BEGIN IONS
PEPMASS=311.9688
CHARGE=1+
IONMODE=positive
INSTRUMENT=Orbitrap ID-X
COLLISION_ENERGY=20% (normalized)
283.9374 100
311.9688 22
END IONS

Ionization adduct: [M+H]+
Deduce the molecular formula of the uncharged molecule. C12H10BrNO2S
PRECURSOR_FORMULA: C12H11BrNO2S+
Which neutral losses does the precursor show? C2H4 (ethylene) to 283.9374
Enter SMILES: CCOC(=O)c1csc(-c2ccccc2Br)n1
